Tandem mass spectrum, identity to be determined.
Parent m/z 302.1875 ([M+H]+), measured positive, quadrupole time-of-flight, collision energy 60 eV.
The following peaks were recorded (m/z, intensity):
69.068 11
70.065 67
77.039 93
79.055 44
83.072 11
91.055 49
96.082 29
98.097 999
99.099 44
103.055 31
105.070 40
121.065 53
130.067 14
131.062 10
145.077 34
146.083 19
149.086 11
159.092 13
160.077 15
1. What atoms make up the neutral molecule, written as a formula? C17H23N3O2
2. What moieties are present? tertiary amine, benzene ring
3. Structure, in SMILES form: Cc1cc(C)cc(OCc2noc(CN(C)C3CCC3)n2)c1
